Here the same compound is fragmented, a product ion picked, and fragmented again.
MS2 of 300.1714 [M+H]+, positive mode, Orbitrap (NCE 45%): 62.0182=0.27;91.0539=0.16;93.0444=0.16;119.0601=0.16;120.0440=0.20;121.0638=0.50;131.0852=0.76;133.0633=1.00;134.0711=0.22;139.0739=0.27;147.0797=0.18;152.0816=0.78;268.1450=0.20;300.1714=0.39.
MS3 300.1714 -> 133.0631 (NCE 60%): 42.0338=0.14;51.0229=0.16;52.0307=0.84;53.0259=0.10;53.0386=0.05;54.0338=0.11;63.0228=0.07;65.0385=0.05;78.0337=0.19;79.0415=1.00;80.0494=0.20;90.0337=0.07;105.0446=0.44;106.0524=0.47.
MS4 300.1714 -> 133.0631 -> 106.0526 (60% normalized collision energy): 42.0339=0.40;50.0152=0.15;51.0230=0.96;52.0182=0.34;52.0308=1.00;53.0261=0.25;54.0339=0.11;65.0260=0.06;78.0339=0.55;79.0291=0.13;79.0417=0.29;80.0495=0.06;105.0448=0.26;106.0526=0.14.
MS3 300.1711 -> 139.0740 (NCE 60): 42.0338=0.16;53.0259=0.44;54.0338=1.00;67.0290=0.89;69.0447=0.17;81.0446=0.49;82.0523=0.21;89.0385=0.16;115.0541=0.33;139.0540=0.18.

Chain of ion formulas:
C17H22N3O2+ -(C10H15O2)-> C7H7N3+ -(CHN)-> C6H6N2+
C17H22N3O2+ -(C11H13O)-> C6H9N3O+
Which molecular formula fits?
C17H21N3O2
Annotation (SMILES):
COCc1cc(N2CCC(c3ccccc3OC)C2)ncn1
